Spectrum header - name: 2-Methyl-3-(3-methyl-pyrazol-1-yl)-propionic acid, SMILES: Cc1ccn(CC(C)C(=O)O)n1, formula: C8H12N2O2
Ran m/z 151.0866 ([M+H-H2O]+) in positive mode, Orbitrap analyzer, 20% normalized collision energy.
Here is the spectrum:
# high
69.0331
# mid
83.0600,151.0862,109.0757
# low
45.0334
